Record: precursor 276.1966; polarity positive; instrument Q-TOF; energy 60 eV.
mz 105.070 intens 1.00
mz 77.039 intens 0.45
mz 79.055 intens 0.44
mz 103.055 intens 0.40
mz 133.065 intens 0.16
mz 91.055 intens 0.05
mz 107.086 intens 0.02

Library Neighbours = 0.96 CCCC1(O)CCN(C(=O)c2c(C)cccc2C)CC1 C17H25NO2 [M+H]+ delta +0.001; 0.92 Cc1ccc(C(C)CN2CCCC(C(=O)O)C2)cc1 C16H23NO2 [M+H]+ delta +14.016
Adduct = [M+H]+
Formula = C17H25NO2
Fragments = 133.065 C9H9O+; 105.070 C8H9+; 103.055 C8H7+; 79.055 C6H7+; 77.039 C6H5+
Diagnostic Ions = 77.039 = phenyl
Groups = amide; benzene ring
Smiles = C1CCC(CCC(C)NC(=O)c2ccc(C)cc2C)O1
